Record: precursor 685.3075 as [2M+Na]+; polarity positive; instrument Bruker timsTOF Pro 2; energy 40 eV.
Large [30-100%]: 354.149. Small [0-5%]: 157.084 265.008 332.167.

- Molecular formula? C19H22FNO3
- Common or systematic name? 3-(2,5-dimethylphenoxy)-N-[2-(2-fluorophenoxy)ethyl]propanamide
- Structure, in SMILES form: c1(OCCC(=O)NCCOc2ccccc2F)cc(C)ccc1C
